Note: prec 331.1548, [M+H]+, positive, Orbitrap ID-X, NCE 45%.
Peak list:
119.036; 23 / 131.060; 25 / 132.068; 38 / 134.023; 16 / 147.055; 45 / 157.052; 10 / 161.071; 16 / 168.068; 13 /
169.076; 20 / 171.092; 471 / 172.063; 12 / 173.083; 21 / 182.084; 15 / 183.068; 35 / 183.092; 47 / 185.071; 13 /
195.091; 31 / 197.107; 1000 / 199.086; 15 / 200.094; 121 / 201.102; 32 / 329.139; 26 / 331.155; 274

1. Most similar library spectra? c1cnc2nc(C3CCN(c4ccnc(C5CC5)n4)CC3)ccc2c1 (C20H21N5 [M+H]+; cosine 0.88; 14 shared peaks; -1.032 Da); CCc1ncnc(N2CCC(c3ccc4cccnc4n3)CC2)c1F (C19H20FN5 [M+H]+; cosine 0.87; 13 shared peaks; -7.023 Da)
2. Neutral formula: C20H18N4O
3. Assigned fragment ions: 201.102 C12H13N2O+, 200.094 C12H12N2O+, 197.107 C13H13N2+, 183.092 C12H11N2+, 183.068 C12H9NO+, 171.092 C11H11N2+, 147.055 C8H7N2O+, 132.068 C8H8N2+
4. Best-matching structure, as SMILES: c1ccc2ccc(C3CCN(c4nccc5occc45)CC3)nc2n1
